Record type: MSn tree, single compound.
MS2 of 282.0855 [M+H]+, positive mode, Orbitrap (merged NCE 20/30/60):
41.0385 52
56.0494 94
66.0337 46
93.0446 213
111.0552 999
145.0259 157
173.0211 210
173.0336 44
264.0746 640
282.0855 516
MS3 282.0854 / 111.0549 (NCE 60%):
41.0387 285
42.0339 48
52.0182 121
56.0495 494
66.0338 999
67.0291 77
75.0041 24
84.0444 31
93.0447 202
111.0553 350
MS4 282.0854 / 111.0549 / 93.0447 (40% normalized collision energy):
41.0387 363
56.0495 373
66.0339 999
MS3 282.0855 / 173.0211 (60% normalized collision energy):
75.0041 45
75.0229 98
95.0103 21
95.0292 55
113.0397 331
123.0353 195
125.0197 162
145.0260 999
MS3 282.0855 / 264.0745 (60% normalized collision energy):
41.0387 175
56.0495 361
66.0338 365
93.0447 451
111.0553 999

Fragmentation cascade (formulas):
C13H11F3N3O+, minus C5H7N3 gives C8H4F3O+
C13H11F3N3O+, minus H2O gives C13H9F3N3+
Question: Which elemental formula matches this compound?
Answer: C13H10F3N3O
Question: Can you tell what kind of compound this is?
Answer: Benzenoids > Benzene and substituted derivatives > Trifluoromethylbenzenes
Question: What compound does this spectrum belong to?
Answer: TFAP
Question: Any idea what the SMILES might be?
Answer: Nc1ccc(NC(=O)c2ccc(C(F)(F)F)cc2)nc1
